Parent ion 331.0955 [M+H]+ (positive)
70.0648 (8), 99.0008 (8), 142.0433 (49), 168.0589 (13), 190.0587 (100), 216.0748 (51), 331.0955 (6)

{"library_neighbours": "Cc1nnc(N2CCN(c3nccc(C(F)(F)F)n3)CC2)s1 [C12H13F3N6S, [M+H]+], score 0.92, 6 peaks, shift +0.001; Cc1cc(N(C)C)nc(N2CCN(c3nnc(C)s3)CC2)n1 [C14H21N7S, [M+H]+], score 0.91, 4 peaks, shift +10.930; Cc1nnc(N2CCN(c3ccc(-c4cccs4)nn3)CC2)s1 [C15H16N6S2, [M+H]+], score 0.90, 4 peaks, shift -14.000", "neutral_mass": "330.0875", "candidate_formulas": "C16H15ClN4O2 (-0.4 ppm), C13H19Cl2F3N2 (+1.5 ppm), C12H13F3N6S (+2.3 ppm), C13H15F5O4 (-2.5 ppm), C9H12ClFN10O (+4.3 ppm); 40 CHNOPSFCl formulas within 5 ppm", "formula": "C12H13F3N6S", "fragments": "216.0748 C9H9F3N3+, 190.0587 C7H7F3N3+, 142.0433 C5H8N3S+", "smiles": "Cc1nnc(N2CCN(c3cc(C(F)(F)F)ncn3)CC2)s1", "instrument": "Orbitrap ID-X", "collision_energy": "NCE 45%"}
